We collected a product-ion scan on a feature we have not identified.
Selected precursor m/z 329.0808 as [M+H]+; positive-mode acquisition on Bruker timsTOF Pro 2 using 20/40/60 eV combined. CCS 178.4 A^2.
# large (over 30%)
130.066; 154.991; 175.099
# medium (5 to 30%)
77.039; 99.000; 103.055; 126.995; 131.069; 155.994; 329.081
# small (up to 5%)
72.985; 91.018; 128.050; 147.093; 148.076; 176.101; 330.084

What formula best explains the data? C16H13ClN4O2
2D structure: n1nc(CNC(=O)c2ccc(O)c(Cl)c2)cn1-c1ccccc1
